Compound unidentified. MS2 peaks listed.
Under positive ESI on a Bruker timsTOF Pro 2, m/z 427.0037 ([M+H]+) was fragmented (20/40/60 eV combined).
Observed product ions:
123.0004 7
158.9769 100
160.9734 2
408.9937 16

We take [M+H]+, so the intact neutral weighs 427.0037 - 1.0073 = 425.9964 Da.
Taking C16H12Cl2N4O4S from the 320 candidates at 10 ppm (+1.9 ppm error, RDBE 12).
With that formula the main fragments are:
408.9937 C16H11Cl2N4O3S+, loss of water (H2O)
158.9769 C7H5Cl2+, loss of C9H8N4O4S
Parts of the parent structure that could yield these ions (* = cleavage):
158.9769 *Cc1c(Cl)cccc1Cl
Record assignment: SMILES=O=C(O)CCc1nc2c(=O)[nH]c(SCc3c(Cl)cccc3Cl)nc2nc1O; formula=C16H12Cl2N4O4S
